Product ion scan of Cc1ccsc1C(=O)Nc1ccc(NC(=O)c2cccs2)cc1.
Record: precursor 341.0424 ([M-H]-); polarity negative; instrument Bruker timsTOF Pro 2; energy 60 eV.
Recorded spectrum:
large, 30-100%: 70.997 82.997 97.012 | medium, 5-30%: 96.004 | small, 0-5%: 159.018
